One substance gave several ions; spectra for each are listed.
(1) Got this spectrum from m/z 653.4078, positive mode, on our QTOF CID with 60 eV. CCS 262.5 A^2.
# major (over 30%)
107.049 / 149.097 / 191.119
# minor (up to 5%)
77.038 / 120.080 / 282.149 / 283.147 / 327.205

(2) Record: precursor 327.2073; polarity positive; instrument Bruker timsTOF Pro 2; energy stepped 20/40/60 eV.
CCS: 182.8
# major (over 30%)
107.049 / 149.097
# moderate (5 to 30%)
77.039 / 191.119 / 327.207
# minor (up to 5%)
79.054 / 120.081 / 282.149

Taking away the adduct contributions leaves 326.2003 from 653.4078 as [2M+H]+; 326.2000 from 327.2073 as [M+H]+.
Q: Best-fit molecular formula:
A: C20H26N2O2
Q: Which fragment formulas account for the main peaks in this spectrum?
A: from the [2M+H]+ precursor, 191.119 C11H15N2O+; 149.097 C10H13O+; 120.080 C8H10N+; 107.049 C7H7O+
Q: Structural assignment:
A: CCCOc1ccc(CNc2cc(C(=O)NCC)ccc2C)cc1
